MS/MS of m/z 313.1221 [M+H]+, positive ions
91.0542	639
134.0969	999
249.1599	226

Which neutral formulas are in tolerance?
C14H20N2O4S (+1.4 ppm), C12H22FO6P (+3.3 ppm), C8H21N6O3PS (+4.7 ppm), C13H23F2O2PS (+7.6 ppm); 50 CHNOPSFCl formulas within 10 ppm
Which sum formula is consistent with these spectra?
C14H20N2O4S
Exercise: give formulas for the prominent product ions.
91.0542 C7H7+
Loss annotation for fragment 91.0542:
C7H14N2O4S
Identify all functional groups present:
amide, sulfonamide, benzene ring, morpholine
Annotation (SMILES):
c1ccccc1CS(=O)(=O)NC(C)C(=O)N1CCOCC1
MS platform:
Bruker timsTOF Pro 2
CE:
20 eV
Collision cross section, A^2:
164.6
